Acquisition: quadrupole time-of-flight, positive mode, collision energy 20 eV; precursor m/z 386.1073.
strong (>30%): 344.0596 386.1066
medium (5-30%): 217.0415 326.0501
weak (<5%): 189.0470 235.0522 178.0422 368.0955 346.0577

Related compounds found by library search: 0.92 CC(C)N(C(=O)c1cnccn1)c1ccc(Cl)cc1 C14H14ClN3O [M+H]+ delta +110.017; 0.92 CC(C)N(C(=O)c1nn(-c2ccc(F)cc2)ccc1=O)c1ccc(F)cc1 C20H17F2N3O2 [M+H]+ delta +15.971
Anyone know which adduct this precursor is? [M+H]+
Based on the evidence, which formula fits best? C20H17ClFN3O2
Molecular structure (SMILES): CC(C)N(C(=O)c1nn(-c2cccc(F)c2)ccc1=O)c1ccc(Cl)cc1
